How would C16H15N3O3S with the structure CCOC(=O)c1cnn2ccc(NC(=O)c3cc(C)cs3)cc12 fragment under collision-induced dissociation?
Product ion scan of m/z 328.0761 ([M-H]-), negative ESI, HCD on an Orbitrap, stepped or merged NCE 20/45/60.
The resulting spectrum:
328.075  100, 97.011  64, 230.056  43,
113.014  11, 184.014  10, 56.980  10,
158.035  7, 157.027  5, 202.025  4,
156.019  4, 41.998  3
